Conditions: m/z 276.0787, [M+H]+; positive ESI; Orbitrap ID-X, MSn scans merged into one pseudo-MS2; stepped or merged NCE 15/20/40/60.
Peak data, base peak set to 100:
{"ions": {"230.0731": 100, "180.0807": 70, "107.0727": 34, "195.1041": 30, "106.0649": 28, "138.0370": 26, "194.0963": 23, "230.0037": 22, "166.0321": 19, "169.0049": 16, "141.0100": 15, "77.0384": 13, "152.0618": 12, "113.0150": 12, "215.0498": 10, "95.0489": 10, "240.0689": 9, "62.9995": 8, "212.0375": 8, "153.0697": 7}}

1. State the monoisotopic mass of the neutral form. 275.0713
2. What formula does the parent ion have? C15H15ClNO2+
3. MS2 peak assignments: 230.0731 C14H13ClN+, 180.0807 C13H10N+, 107.0727 C7H9N+
4. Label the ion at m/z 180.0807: C13H10N+
5. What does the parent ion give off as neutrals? CH2O2 (formic acid (or H2O + CO)) to 230.0731
6. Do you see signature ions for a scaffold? 77.0384 = phenyl
7. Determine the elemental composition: C15H14ClNO2
8. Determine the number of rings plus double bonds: 9
9. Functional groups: carboxylic acid; aniline nitrogen; benzene ring; aryl chloride
10. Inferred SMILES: Cc1ccccc1NC(C(=O)O)c1ccc(Cl)cc1
